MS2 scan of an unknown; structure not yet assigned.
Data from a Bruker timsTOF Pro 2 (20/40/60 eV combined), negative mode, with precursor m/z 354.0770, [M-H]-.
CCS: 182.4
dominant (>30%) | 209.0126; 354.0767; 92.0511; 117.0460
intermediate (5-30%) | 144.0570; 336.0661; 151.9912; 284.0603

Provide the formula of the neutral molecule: C17H14ClN5O2
Which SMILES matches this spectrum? CNC(=O)c1cc(Cl)ccc1NC(=O)c1cnn(-c2ccccc2)n1
